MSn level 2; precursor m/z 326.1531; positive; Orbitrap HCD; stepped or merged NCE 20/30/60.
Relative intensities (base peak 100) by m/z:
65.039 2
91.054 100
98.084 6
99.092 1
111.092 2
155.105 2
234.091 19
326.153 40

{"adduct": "[M+H]+", "formula": "C15H23N3O3S", "smiles": "CN1CCN(C(=O)CN(Cc2ccccc2)S(C)(=O)=O)CC1"}
